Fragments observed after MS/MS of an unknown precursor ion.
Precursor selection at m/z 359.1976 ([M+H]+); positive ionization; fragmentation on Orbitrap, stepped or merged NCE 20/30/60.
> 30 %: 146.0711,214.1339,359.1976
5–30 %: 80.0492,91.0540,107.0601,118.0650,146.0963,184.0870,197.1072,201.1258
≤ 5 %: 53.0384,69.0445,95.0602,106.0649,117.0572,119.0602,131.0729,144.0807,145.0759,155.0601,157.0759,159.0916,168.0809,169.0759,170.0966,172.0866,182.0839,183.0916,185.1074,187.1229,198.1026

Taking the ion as [M+H]+, the neutral mass is 359.1976 - 1.0073 = 358.1903 Da.
Note: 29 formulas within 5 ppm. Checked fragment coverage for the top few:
C21H22N6 -0.8 ppm, 100%
C18H23FN6O -3.9 ppm, 100%
C10H25ClF2N10 -4.8 ppm, 52%
Rather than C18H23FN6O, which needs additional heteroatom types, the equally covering C21H22N6 is selected (-0.8 ppm, RDBE 14).
How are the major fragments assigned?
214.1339 C13H16N3+, loss of C8H7N3
146.0711 C8H8N3+, loss of C13H15N3
107.0601 C6H7N2+, loss of C15H16N4
91.0540 C7H7+, loss of C14H16N6
80.0492 C5H6N+, loss of C16H17N5
We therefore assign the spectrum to CCc1c(NCc2ncnn2-c2ccccc2)cnn1-c1ccccc1C, a compound of formula C21H22N6.
